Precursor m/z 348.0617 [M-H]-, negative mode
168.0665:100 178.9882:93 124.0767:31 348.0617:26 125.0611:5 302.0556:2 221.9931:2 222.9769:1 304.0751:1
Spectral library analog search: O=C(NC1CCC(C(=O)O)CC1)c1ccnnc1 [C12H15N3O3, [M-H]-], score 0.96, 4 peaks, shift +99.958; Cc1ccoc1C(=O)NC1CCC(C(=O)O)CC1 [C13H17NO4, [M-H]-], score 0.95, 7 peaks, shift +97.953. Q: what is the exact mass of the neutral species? 349.0693. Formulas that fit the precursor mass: C15H15ClF3NO3 (-0.8 ppm), C13H20ClN3O2S2 (+1.2 ppm), C17H17FNO2PS (-3.4 ppm), C8H12ClF4N7O2 (+3.6 ppm); 104 CHNOPSFCl formulas within 10 ppm. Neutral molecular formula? C15H15ClF3NO3. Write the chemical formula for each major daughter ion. 178.9882 C7H3ClF3-; 168.0665 C8H10NO3-; 125.0611 C7H9O2-; 124.0767 C7H10NO-. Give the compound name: 4-[3-chloro-5-(trifluoromethyl)benzamido]cyclohexane-1-carboxylic acid. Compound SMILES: O=C(NC1CCC(C(=O)O)CC1)c1cc(Cl)cc(C(F)(F)F)c1. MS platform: Bruker timsTOF Pro 2. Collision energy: 40 eV. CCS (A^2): 176.7.
